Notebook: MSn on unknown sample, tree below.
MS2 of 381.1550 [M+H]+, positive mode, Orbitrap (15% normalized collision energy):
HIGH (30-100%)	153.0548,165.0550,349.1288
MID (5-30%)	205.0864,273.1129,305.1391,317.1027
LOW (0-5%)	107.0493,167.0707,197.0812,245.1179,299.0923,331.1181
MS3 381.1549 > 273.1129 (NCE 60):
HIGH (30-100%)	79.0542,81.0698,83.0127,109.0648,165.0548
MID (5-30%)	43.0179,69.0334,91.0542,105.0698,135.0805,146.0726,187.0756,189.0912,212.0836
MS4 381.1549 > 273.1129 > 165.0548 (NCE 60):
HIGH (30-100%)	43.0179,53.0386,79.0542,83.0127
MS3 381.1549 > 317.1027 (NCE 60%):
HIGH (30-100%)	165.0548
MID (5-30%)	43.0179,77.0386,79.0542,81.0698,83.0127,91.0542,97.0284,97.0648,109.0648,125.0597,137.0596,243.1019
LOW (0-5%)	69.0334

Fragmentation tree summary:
C19H25O8+ -(C3H8O4)-> C16H17O4+ -(C7H8O)-> C9H9O3+
C19H25O8+ -(C2H8O2)-> C17H17O6+
1. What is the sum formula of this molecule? C19H24O8
2. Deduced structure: COC(=O)c1c(C)cc(OC2=C(C)C(=O)C(O)C(C)(OC)C2O)c(C)c1O
